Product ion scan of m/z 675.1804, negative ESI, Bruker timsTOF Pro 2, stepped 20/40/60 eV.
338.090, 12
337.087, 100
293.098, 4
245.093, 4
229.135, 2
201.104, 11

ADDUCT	[2M-H]-
FORMULA	C15H18N2O5S
RDBE	8
GROUPS	carboxylic acid; amide; aniline nitrogen; sulfonamide; benzene ring
SMILES	Cc1ccc(NC(=O)C2CC2C(=O)O)cc1N1CCCS1(=O)=O
